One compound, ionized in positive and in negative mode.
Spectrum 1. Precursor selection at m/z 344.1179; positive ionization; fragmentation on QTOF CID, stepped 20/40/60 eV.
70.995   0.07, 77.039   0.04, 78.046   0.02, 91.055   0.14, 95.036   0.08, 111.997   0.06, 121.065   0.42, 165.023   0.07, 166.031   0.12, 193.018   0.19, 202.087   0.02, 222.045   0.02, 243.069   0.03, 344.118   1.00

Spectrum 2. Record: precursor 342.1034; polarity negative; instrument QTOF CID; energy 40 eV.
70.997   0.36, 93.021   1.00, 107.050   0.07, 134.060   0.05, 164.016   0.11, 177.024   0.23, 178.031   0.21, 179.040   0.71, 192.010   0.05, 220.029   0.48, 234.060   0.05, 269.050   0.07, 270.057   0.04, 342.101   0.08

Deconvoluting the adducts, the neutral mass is 343.1106 from 344.1179 as [M+H]+, 343.1107 from 342.1034 as [M-H]-.
Candidate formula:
C16H17N5O2S
Peak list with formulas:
from the [M-H]- precursor, 220.029 C8H6N5OS-; 177.024 C7H5N4S-; 134.060 C8H8NO-; 107.050 C7H7O-
Identify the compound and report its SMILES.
COc1cccc(CN(C)C(=O)c2sc(-c3nnc[nH]3)nc2C)c1
Compound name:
N-[(3-methoxyphenyl)methyl]-N,4-dimethyl-2-(4H-1,2,4-triazol-3-yl)-1,3-thiazole-5-carboxamide
